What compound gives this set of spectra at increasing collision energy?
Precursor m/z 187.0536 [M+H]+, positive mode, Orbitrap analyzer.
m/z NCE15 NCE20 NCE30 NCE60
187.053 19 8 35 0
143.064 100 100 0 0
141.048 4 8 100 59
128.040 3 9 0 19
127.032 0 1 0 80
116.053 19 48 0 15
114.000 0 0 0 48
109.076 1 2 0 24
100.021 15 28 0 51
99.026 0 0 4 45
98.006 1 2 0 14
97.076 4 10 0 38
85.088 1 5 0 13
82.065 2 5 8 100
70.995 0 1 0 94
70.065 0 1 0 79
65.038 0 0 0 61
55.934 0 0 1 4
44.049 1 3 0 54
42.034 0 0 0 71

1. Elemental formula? C7H10N2O2S
2. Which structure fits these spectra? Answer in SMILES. CN(C)C(C(=O)O)c1cscn1
3. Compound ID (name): 2-(dimethylamino)-2-(1,3-thiazol-4-yl)acetic acid
